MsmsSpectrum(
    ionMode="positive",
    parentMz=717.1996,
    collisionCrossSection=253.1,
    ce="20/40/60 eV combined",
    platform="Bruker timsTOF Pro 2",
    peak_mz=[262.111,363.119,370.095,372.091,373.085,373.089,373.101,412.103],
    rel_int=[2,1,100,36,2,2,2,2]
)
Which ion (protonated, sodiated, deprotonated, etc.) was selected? [2M+Na]+. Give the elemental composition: C17H18ClN3O3. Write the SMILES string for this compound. O=C(c1cc2cc(Cl)ccc2o1)N1CCC(N2CCNC2=O)CC1.
